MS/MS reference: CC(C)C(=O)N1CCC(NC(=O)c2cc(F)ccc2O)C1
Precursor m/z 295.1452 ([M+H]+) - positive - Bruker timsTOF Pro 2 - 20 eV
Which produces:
strong (>30%): 225.1037 295.1456
medium (5-30%): 157.1339 87.0914 70.0649
weak (<5%): 208.0775 139.0191 140.1076
